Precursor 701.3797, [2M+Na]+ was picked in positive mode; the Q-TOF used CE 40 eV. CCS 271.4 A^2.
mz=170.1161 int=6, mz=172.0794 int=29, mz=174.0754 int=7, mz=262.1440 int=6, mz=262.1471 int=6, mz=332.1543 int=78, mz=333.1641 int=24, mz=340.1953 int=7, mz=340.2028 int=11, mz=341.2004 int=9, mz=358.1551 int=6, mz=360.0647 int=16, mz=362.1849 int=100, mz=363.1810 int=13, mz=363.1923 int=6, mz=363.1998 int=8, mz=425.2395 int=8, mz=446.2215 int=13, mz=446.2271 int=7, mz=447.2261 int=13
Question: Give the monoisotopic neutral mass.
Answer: 339.1947
Question: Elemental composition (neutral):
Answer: C20H25N3O2
Question: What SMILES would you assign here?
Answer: Cc1nnc(-c2cccc(C(=O)N(CC3CC3)C3CCCCC3)c2)o1
